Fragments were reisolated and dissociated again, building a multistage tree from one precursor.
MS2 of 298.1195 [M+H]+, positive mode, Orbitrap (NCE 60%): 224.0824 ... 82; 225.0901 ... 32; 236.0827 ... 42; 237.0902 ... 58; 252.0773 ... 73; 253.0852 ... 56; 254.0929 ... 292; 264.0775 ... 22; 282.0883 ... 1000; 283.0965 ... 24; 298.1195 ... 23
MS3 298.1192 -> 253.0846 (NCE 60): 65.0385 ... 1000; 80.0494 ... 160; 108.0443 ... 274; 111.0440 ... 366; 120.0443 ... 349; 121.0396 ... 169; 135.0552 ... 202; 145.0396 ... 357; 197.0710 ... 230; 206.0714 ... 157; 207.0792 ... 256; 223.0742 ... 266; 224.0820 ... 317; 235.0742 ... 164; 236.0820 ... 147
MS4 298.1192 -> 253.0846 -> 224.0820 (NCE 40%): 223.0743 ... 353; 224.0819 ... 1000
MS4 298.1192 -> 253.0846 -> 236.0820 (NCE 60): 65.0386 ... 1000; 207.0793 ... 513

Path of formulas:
C16H16N3O3+ -(C2H5O)-> C14H11N3O2+ -(CHO)-> C13H10N3O+
C16H16N3O3+ -(C2H5O)-> C14H11N3O2+ -(HO)-> C14H10N3O+
- Molecular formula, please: C16H15N3O3
- State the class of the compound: Organoheterocyclic compounds > Diazanaphthalenes > Benzodiazines
- What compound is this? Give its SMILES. COc1cc2ncnc(Nc3ccc(O)cc3)c2cc1OC
- Proper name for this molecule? JANEX-1
